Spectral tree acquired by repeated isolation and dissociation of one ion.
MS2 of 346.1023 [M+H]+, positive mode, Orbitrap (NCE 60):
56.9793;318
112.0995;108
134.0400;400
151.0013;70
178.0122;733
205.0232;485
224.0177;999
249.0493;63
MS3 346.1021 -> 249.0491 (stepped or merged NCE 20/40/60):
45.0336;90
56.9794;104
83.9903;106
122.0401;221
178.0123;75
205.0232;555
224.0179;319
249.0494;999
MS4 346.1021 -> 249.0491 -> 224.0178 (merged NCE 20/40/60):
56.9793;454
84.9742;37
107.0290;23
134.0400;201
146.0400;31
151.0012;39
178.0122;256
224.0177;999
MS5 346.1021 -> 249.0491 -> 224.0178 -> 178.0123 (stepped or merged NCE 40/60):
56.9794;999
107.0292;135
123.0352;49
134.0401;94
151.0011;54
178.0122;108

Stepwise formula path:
C17H17FN3O2S+ -(C5H7NO)-> C12H10FN2OS+
Question: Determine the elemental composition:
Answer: C17H16FN3O2S
Question: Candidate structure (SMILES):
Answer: O=C(c1csc(-c2ccc(F)cc2)n1)N1CCN(C2CC2)C(=O)C1
